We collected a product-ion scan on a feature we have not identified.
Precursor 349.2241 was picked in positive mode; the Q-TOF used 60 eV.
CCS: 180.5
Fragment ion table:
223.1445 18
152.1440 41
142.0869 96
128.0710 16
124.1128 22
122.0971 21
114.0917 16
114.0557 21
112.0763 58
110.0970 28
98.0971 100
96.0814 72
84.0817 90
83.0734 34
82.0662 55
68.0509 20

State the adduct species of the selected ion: [M+H]+
What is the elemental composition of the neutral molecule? C18H28N4O3
Molecular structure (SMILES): O=C(O)CN1CCCCC(N2CCCC(n3nc(C)cc3C)C2)C1=O
